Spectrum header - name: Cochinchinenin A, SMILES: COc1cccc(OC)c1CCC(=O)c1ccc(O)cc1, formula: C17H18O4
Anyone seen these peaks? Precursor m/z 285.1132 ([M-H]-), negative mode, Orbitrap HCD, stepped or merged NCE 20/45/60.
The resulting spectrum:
92.026 23
95.013 4
106.042 2
108.021 22
120.021 20
134.037 8
147.044 3
285.113 100
